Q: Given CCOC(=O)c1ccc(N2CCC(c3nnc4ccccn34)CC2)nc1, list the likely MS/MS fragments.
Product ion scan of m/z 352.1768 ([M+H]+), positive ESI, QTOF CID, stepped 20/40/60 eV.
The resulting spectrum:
82.065, 2 = C5H8N+
93.045, 6 = C5H5N2+
106.029, 3 = C6H4NO+
120.056, 5 = C6H6N3+
146.072, 4 = C8H8N3+
151.051, 6 = C7H7N2O2+
158.072, 3 = C9H8N3+
159.092, 2 = C10H11N2+
160.087, 6 = C9H10N3+
172.087, 2 = C10H10N3+
177.066, 2 = C9H9N2O2+
186.103, 8 = C11H12N3+
187.095, 3
203.082, 8 = C11H11N2O2+
222.090, 2
231.114, 3 = C13H15N2O2+
235.098, 5 = C14H11N4+
237.114, 4
306.135, 100 = C17H16N5O+
352.177, 38 = C19H22N5O2+
Collision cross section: 185.3
